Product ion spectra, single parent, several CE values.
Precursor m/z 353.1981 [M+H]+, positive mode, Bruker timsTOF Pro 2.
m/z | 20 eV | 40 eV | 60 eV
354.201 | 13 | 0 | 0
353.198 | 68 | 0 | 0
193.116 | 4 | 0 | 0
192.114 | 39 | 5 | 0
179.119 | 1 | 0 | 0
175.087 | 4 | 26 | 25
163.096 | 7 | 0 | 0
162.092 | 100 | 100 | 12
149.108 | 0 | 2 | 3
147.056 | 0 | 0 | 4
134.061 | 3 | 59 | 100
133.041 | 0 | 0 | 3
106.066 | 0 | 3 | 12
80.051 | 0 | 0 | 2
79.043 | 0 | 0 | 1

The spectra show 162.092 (C10H12NO+) as the strongest signal at low energy, with 134.061 (C8H8NO+) taking its place at high energy.
Question: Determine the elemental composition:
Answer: C20H24N4O2
Question: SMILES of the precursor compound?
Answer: C1CCC(NC(=O)Nc2cnc3c(c2)CCCC3)C(c2ccncc2)O1
